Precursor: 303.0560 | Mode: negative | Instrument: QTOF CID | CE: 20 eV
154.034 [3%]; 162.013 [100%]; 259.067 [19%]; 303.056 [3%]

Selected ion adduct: [M-H]-
Formulas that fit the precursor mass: C11H6F2N8O (0.0 ppm), C13H12N4O3S (+0.9 ppm), C10H19ClF2N2S2 (-4.4 ppm), C12H17ClN2O3S (-5.1 ppm), C7H14F2N4O5S (-6.6 ppm); 67 CHNOPSFCl formulas within 10 ppm
Which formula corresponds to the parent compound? C13H12N4O3S
Main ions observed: 259.067 C12H11N4OS-, 162.013 C7H4N3S-
Neutral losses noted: CO2 (carbon dioxide) to 259.067
Structure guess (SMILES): O=C(O)C1CCCN1C(=O)c1cnc(-c2ncccn2)s1
